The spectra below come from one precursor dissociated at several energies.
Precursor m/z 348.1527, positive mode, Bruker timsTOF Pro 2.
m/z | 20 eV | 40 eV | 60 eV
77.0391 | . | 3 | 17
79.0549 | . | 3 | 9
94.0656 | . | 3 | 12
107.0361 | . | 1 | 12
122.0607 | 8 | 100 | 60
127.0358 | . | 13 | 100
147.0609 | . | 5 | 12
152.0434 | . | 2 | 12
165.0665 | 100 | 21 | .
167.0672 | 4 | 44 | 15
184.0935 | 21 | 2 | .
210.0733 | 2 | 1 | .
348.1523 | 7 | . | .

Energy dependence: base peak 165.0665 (C8H9N2O2+) at low CE -> 127.0358 (C7H5F2+) at high CE.
Q: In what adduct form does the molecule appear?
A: [M+H]+
Q: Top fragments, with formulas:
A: 184.0935 C10H12F2N+, 167.0672 C10H9F2+, 165.0665 C8H9N2O2+, 152.0434 C9H6F2+, 147.0609 C10H8F+, 127.0358 C7H5F2+, 107.0361 C6H5NO+, 94.0656 C6H8N+
Q: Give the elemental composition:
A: C18H19F2N3O2
Q: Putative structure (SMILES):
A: COc1cccc(CNC(=O)N2CCCC2c2ccc(F)c(F)c2)n1
